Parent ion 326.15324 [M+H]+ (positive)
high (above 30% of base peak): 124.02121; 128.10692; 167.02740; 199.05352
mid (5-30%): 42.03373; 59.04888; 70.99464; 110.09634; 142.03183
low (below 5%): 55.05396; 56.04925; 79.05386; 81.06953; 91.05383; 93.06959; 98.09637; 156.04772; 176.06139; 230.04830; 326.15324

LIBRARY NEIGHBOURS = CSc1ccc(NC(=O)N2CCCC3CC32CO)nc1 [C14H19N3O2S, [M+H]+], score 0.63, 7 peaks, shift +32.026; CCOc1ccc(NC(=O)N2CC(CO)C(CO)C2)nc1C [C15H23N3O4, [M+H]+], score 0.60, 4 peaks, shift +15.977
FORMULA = C15H23N3O3S
FRAGMENTS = 199.05352 C8H11N2O2S+; 167.02740 C7H7N2OS+; 142.03183 C6H8NOS+; 128.10692 C7H14NO+; 124.02121 C6H6NS+; 110.09634 C7H12N+; 59.04888 C3H7O+; 42.03373 C2H4N+
SMILES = C1CN(C(=O)NCc2csc(C(C)OC)n2)CCC12CCO2
INSTRUMENT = Orbitrap ID-X
COLLISION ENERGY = stepped or merged NCE 20/30/60
